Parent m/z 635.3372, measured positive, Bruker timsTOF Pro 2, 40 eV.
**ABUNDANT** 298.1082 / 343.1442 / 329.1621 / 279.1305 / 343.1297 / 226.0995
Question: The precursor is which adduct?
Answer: [2M+Na]+
Question: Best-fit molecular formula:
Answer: C17H23FN2O2
Question: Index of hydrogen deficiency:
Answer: 7
